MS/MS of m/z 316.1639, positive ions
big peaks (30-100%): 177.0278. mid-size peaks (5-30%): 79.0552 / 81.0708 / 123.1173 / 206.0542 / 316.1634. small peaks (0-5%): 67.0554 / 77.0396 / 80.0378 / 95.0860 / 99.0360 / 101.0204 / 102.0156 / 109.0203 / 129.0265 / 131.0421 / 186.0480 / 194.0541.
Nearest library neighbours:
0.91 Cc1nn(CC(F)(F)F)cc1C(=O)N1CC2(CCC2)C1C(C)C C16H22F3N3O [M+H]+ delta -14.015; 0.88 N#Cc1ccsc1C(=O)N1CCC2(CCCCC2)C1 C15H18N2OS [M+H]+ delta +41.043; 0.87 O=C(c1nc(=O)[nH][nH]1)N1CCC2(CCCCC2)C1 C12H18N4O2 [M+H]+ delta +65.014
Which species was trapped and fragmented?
[M+H]+
Top-ranked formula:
C15H20F3N3O
Molecular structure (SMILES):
CC(C)C1N(C(=O)c2cc(C(F)(F)F)nn2C)CC12CCC2
MS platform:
Bruker timsTOF Pro 2
Which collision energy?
stepped 20/40/60 eV
CCS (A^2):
173.8
